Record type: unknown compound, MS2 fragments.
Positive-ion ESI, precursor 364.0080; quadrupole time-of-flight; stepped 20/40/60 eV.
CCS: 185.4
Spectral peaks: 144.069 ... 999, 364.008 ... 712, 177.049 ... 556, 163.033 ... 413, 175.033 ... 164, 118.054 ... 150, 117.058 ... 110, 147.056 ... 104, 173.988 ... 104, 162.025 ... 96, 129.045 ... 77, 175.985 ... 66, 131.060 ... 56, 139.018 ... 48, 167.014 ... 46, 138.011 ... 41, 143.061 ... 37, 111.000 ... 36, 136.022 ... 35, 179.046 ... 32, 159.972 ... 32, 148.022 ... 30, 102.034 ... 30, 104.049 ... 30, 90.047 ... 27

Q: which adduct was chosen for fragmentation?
[M+H]+
Can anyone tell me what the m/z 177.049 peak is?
C9H9N2S+
Going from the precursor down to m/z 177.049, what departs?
C7H3Cl2NO
What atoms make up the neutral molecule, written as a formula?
C16H11Cl2N3OS
Moieties:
amide, thioether, benzene ring, pyrimidine, aryl chloride
Structure, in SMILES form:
O=C(CSc1ncnc2ccccc12)Nc1ccc(Cl)cc1Cl
